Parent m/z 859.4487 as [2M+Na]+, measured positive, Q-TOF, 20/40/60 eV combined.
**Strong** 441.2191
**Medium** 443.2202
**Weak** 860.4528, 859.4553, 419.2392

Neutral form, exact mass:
418.2290
What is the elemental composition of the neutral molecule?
C23H34N2O3S
Precursor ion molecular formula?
C46H68N4NaO6S2+
